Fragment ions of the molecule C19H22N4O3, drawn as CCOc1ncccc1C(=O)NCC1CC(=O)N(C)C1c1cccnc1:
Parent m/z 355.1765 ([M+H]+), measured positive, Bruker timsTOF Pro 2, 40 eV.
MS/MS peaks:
TALL (>30%):
122.024 [C6H4NO2+], 150.055 [C8H8NO2+]
MEDIUM (5-30%):
177.103 [C10H13N2O+], 206.130 [C11H16N3O+], 94.029 [C5H4NO+]
SHORT (<5%):
132.082 [C9H10N+], 189.103 [C11H13N2O+], 234.160 [C13H20N3O+]
Collision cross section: 190.1
